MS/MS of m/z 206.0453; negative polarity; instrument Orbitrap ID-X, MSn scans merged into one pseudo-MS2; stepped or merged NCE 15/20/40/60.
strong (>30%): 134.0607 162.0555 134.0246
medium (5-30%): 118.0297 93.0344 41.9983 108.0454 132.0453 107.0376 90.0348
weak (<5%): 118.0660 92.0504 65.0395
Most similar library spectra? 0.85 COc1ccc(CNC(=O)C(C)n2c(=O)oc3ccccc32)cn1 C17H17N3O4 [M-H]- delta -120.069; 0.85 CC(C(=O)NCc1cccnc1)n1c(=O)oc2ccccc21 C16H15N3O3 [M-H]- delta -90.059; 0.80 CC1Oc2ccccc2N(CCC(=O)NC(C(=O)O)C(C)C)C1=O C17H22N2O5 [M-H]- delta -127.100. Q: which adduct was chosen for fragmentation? [M-H]-. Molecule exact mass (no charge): 207.0532. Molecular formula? C10H9NO4. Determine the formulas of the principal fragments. 162.0555 C9H8NO2-; 134.0607 C8H8NO-; 134.0246 C7H4NO2-; 132.0453 C8H6NO-; 118.0297 C7H4NO-; 108.0454 C6H6NO-; 107.0376 C6H5NO-; 41.9983 CNO-. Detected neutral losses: CO2 (carbon dioxide) to 162.0555. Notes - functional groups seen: carboxylic acid; benzene ring. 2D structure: CC(C(=O)O)n1c(=O)oc2ccccc21.
